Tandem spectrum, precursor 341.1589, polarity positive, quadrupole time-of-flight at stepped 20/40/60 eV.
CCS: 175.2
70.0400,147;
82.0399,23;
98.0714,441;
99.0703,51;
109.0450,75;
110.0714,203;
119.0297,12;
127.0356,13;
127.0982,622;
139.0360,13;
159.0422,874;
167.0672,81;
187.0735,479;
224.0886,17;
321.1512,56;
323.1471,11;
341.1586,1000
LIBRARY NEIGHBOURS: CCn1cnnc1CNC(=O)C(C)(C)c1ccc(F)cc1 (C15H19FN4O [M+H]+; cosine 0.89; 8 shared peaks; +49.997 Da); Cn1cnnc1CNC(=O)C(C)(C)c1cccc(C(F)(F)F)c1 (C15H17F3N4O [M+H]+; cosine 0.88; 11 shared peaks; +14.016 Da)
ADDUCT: [M+H]+
NEUTRAL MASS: 340.1511
FORMULA: C16H19F3N4O
SMILES: CCn1cnnc1CNC(=O)C(C)(C)c1cccc(C(F)(F)F)c1
